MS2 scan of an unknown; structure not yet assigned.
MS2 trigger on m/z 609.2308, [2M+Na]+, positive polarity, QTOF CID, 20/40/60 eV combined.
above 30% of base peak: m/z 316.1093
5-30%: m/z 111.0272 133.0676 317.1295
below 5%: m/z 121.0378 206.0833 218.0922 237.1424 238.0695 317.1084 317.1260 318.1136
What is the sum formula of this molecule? C14H19N3O2S
Tentative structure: Cc1cc(NC(=O)C(C)N(C)Cc2ccc(C)s2)on1
Compound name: N-(3-methyl-1,2-oxazol-5-yl)-2-{methyl[(5-methylthiophen-2-yl)methyl]amino}propanamide
